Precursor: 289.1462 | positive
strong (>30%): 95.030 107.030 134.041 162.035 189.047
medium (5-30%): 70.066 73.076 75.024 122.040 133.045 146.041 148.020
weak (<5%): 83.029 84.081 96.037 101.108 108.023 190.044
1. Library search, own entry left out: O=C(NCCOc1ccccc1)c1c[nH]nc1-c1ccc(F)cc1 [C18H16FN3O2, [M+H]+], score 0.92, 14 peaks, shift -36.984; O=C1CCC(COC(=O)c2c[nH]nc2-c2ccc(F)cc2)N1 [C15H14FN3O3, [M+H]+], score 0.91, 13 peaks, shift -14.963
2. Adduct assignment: [M+H]+
3. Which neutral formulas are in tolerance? C15H17FN4O (+1.0 ppm), C17H21ClN2 (-1.4 ppm), C11H22F2O6 (+1.7 ppm), C12H18F2N4O2 (-3.0 ppm), C16H26Cl2 (-7.7 ppm); 24 CHNOPSFCl formulas within 10 ppm
4. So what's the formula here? C15H17FN4O
5. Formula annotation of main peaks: 189.047 C10H6FN2O+; 95.030 C6H4F+; 70.066 C4H8N+
6. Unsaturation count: 9
7. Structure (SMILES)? C1CC(N(C)C(=O)c2c[nH]nc2-c2ccc(F)cc2)CN1
8. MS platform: Bruker timsTOF Pro 2
9. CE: 60 eV
10. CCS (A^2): 168.7
